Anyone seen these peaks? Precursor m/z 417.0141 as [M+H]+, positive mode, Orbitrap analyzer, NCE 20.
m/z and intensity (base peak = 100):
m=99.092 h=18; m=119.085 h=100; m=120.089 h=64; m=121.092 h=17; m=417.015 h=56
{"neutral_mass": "416.0055", "formula": "C15H17IN2O2S", "class": "Naphthalenes / Naphthalene sulfonic acids and derivatives", "smiles": "O=S(=O)(c1cccc2c(I)cccc12)N1CCCNCC1", "name": "ML-7"}
